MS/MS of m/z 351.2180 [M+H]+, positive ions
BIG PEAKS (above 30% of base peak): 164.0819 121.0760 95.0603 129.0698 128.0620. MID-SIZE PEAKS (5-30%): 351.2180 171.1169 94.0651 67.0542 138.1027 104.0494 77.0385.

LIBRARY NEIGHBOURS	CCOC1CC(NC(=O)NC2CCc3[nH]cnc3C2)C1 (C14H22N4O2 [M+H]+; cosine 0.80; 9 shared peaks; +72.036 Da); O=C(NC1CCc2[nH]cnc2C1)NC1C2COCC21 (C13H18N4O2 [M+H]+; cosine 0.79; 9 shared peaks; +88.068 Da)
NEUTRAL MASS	350.2107
FORMULA	C21H26N4O
PRECURSOR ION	C21H27N4O+
SMILES	O=C(NC1CCc2nc[nH]c2C1)NC1C2CCC1Cc1ccccc1C2
INSTRUMENT	Orbitrap ID-X, MSn scans merged into one pseudo-MS2
COLLISION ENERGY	stepped or merged NCE 20/40/45/60
